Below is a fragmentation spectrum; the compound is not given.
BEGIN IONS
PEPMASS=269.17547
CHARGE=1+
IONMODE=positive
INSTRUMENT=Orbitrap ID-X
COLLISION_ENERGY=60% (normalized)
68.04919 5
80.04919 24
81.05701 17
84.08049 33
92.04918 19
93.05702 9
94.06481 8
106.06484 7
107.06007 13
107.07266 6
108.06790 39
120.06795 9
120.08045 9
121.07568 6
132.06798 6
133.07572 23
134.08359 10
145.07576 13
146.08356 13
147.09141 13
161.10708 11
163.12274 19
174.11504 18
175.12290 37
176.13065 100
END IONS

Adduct [M+H]+ -> M = 269.17547 - 1.0073 = 268.1682 Da
Candidate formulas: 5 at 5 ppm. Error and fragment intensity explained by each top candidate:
C8H24N6O2S +0.2 ppm, 7%
C12H25FO5 -1.5 ppm, 0%
C16H20N4 -2.2 ppm, 100%
C15H24O4 +2.7 ppm, 0%
C13H26F2OS +3.5 ppm, 0%
The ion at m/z 176.13065 discriminates the candidates: C16H20N4 gives C11H16N2+, while C8H24N6O2S offers no subformula.
With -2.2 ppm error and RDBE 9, C16H20N4 fits the fragments better than the alternatives.
Major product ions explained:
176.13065 C11H16N2+, loss of C5H5N2
175.12290 C11H15N2+, loss of C5H6N2
174.11504 C11H14N2+, loss of C5H7N2
163.12274 C10H15N2+, loss of C6H6N2
133.07572 C8H9N2+, loss of C8H12N2
108.06790 C6H8N2+, loss of C10H13N2
92.04918 C6H6N+, loss of C10H15N3
84.08049 C5H10N+, loss of C11H11N3; tetrahydropyridinium (piperidine type)
80.04919 C5H6N+, loss of C11H15N3
Annotated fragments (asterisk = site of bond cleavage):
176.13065 *Cc1ccnc(N2CCCCC2)c1
175.12290 *Cc1ccnc(N2CCCCC2)c1
174.11504 *Cc1ccnc(N2CCCCC2)c1
163.12274 *c1ccnc(N2CCCCC2)c1
Record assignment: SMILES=c1ccc(NCc2ccnc(N3CCCCC3)c2)nc1; formula=C16H20N4
